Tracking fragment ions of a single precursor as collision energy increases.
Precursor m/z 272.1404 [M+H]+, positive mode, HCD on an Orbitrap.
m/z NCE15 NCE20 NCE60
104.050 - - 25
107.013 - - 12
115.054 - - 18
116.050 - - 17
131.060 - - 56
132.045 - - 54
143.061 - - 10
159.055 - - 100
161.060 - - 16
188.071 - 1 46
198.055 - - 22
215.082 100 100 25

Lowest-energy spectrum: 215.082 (C12H11N2O2+) on top. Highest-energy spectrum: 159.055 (C9H7N2O+) on top.
- Assign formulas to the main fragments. 215.082 C12H11N2O2+; 198.055 C12H8NO2+; 159.055 C9H7N2O+; 143.061 C9H7N2+; 131.060 C8H7N2+; 107.013 C6H3O2+
- Deduce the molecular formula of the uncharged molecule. C15H17N3O2
- Can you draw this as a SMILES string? c1cc2c(cc1-c1[nH]ncc1CNC1CC1)OCCO2
